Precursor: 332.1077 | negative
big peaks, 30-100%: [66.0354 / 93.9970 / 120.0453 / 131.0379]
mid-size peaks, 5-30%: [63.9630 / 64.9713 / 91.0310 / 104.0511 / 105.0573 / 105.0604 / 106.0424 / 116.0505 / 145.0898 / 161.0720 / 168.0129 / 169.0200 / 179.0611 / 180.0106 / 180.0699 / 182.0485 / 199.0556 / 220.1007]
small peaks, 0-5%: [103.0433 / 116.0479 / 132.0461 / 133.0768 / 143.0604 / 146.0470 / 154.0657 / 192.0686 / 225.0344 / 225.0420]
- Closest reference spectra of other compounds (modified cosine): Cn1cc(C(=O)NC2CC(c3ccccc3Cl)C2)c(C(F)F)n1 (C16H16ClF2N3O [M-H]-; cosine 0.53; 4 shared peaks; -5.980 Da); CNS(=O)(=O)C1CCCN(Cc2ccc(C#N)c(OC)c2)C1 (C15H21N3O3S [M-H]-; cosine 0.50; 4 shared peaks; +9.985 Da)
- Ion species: [M-H]-
- Formulas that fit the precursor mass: C16H19N3O3S (+0.8 ppm), C11H22F2NO6P (-0.9 ppm), C9H19N9OS2 (-1.3 ppm); 64 CHNOPSFCl formulas within 10 ppm
- what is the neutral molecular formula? C16H19N3O3S
- Index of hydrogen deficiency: 9
- Assigned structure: CNS(=O)(=O)c1ccc(C)c(NC(=O)c2cccn2C2CC2)c1
- Instrument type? Bruker timsTOF Pro 2
- Collision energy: 60 eV
- CCS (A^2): 180.1
